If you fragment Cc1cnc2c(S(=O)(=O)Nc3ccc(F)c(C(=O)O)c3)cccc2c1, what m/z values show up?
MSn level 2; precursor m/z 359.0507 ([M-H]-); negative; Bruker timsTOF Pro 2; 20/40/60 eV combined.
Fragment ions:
peak 110.042 / 216 (C6H5FN-)
peak 141.058 / 824
peak 157.054 / 61
peak 158.061 / 57
peak 205.021 / 552
peak 251.100 / 72
peak 267.095 / 91
peak 315.062 / 1000 (C16H12FN2O2S-)
peak 359.051 / 54 (C17H12FN2O4S-)
CCS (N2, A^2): 172.8
